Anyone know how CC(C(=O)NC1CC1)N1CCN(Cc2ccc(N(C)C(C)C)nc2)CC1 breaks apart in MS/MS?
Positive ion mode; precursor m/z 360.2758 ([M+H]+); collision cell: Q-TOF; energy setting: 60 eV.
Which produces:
over 30%: 121.077 [C7H9N2+]
5 to 30%: 94.066 [C6H8N+]; 119.060 [C7H7N2+]; 80.050 [C5H6N+]; 104.052 [C7H6N+]
